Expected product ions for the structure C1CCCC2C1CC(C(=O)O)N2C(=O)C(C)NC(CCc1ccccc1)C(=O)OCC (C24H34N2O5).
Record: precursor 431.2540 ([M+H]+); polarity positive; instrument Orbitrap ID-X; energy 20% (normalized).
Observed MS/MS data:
#M/Z  intensity  annotation
170.118  12  C9H16NO2+
234.149  100  C14H20NO2+
357.216  3  C21H29N2O3+
431.254  12  C24H35N2O5+
